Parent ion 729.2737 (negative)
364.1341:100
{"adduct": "[2M-H]-", "formula": "C17H23N3O4S", "instrument": "Bruker timsTOF Pro 2", "collision_energy": "20 eV", "ccs": "252.2"}
